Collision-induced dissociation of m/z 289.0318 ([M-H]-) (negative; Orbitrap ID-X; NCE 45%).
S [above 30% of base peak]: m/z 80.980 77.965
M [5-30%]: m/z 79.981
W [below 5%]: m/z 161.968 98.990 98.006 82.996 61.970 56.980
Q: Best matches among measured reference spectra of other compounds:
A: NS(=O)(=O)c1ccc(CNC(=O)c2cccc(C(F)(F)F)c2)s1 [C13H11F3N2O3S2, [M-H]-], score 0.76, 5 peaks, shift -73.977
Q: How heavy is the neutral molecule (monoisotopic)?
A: 290.0395
Q: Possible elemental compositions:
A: C15H8F2O4 (0.0 ppm), C7H10ClF3N4O3 (-1.0 ppm), C10H14N2O4S2 (-1.5 ppm), C18H7FO3 (+4.0 ppm), C10H12ClFN4OS (-4.7 ppm); 33 CHNOPSFCl formulas within 5 ppm
Q: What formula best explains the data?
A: C10H14N2O4S2
Q: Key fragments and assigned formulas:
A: 82.996 C4H3S-, 80.980 C4HS-, 79.981 H2NO2S-, 77.965 NO2S-, 61.970 NOS-
Q: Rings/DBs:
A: 5
Q: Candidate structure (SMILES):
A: CC1(NC(=O)c2csc(S(N)(=O)=O)c2)CCOC1
